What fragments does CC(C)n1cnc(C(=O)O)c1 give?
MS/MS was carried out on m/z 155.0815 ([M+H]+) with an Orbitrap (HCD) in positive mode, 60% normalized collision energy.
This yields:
113.0341 999 C4H5N2O2+
95.0236 225 C4H3N2O+
68.0127 185
109.0757 154 C6H9N2+
41.0384 106 C3H5+
67.0287 89 C3H3N2+
43.0540 75 C3H7+
42.0337 41
40.0181 24
